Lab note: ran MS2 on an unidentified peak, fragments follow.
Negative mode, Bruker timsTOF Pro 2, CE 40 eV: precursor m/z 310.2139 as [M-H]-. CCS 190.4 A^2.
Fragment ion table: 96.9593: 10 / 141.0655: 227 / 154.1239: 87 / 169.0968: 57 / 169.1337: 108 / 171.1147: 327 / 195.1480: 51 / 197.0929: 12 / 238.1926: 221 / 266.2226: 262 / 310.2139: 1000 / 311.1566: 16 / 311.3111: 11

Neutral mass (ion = [M-H]-): 310.2139 + 1.0073 = 311.2212 Da.
Got 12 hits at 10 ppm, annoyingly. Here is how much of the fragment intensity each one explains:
C16H29N3O3 +0.9 ppm, 97%
C9H29N9OS -1.3 ppm, 58%
C10H30N7O2P +4.2 ppm, 93%
C9H26FN9O2 +5.9 ppm, 76%
C12H25N9O +9.5 ppm, 54%
In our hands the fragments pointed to C16H29N3O3: +0.9 ppm, RDBE 4.
Fragment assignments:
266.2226 C15H28N3O-, loss of carbon dioxide (CO2)
238.1926 C13H24N3O-, loss of C3H4O2
171.1147 C8H15N2O2-, loss of C8H13NO
169.1337 C9H17N2O-, loss of C7H11NO2
169.0968 C8H13N2O2-, loss of C8H15NO
154.1239 C9H16NO-, loss of C7H12N2O2
141.0655 C6H9N2O2-, loss of C10H19NO
Fragment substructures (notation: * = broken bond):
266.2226 *C(C)N1CCN(CC(=O)NC2CCCC(C)C2)CC1
238.1926 *N1CCN(CC(=O)NC2CCCC(C)C2)CC1
171.1147 *CN1CCN(C(C)C(=O)O)CC1
169.1337 *N(*)CC(=O)NC1CCCC(C)C1
With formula C16H29N3O3, the structure that explains the spectrum is CC1CCCC(NC(=O)CN2CCN(C(C)C(=O)O)CC2)C1.
